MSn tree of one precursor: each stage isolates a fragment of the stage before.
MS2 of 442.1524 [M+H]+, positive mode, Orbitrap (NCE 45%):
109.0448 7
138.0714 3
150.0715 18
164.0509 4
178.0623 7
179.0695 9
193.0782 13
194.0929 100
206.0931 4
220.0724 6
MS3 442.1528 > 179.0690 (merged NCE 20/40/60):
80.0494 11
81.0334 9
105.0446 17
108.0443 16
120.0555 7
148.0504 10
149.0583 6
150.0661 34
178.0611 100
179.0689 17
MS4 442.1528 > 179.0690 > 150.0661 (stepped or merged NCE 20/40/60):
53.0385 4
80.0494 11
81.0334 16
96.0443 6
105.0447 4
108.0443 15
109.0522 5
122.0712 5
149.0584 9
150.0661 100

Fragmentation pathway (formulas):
C21H21FN5O5+ -(C13H12FN2O3)-> C8H9N3O2+ -(CHO)-> C7H8N3O+
FORMULA: C21H20FN5O5
SMILES: COc1cc2nc(NC(=O)CN3C(=O)NC(C)(c4ccc(F)cc4)C3=O)[nH]c2cc1OC
